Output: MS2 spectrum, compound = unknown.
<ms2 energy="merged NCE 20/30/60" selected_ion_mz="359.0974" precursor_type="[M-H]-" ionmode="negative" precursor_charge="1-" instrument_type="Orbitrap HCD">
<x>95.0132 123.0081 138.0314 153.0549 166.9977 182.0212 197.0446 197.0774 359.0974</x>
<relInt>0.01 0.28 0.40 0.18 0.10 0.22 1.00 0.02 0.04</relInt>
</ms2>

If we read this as [M-H]-, the neutral should be 359.0974 + 1.0073 = 360.1047 Da.
57 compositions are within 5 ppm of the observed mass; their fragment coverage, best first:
C16H21FO6S +1.1 ppm, 99%
C15H20O10 -2.7 ppm, 99%
C10H17N8O5P -3.5 ppm, 99%
C14H15F3N4O4 +0.4 ppm, 96%
Rather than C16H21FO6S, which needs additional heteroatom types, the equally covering C15H20O10 is selected (-2.7 ppm, RDBE 6).
Fragment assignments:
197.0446 C9H9O5-, loss of an anhydrohexose (C6H10O5)
182.0212 C8H6O5-, loss of C7H13O5
153.0549 C8H9O3-, loss of C7H10O7
138.0314 C7H6O3-, loss of C8H13O7
123.0081 C6H3O3-, loss of C9H16O7
Substructure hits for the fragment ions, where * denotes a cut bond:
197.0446 *Oc1c(OC)cc(C(=O)O)cc1OC
153.0549 *Oc1c(OC)cc(*)cc1OC
Name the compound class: Tannins
Thus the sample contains Glucosyringic acid (C15H20O10), drawn as COc1cc(C(=O)O)cc(OC)c1OC1OC(CO)C(O)C(O)C1O.
